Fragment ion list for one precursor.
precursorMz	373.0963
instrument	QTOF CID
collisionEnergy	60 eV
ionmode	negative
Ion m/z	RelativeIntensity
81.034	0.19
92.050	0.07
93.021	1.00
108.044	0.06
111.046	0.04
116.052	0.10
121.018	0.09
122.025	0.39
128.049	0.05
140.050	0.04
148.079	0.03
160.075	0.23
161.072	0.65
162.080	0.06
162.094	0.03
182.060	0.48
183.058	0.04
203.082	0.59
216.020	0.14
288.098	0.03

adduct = [M-H]-
precursor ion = C19H18ClN2O4-
formula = C19H19ClN2O4
rdbe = 11
groups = carboxylic acid, amide, benzene ring, pyridine, aryl chloride
smiles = O=c1ccc(C(=O)NC2(C(=O)O)CCCC2)cn1Cc1ccccc1Cl
name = 1-{1-[(2-chlorophenyl)methyl]-6-oxo-1,6-dihydropyridine-3-amido}cyclopentane-1-carboxylic acid
